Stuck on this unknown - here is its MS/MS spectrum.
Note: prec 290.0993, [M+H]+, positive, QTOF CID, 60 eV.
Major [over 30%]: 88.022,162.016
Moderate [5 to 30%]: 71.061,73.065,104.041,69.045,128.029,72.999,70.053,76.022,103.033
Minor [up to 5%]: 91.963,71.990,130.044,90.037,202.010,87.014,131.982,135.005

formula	C11H19N3O2S2
smiles	O(C)C(=O)C(Sc1nnc(N(C)C)s1)C(C)(C)C
